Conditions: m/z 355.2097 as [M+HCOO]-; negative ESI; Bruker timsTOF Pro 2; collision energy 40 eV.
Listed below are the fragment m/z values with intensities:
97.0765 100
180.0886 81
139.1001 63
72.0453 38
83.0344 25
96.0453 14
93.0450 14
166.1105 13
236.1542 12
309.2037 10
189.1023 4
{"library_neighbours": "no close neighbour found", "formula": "C14H26N6O2", "precursor_ion": "C15H27N6O4-", "fragments": "309.2037 C14H25N6O2-, 180.0886 C7H10N5O-, 166.1105 C7H12N5-, 139.1001 C6H11N4-, 97.0765 C5H9N2-, 96.0453 C5H6NO-, 83.0344 C2H3N4-, 72.0453 C3H6NO-", "neutral_losses": "CH2O2 (formic acid from the adduct) to 309.2037", "groups": "amide; alcohol; tertiary amine; piperidine", "smiles": "CNC(=O)CC1(O)CCCN(Cc2nnnn2C(C)(C)C)C1"}
